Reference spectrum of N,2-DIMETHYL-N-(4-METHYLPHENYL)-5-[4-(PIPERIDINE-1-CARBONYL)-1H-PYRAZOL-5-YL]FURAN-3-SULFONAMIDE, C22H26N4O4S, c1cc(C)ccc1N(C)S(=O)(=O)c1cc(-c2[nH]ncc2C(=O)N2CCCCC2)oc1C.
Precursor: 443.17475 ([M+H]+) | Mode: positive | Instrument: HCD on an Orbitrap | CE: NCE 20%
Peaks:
Large (above 30% of base peak): [121.08827 [C8H11N+]]
Medium (5-30%): [443.17419 [C22H27N4O4S+]	120.08052 [C8H10N+]	324.10126 [C14H18N3O4S+]]
Small (below 5%): [86.09609 [C5H12N+]]
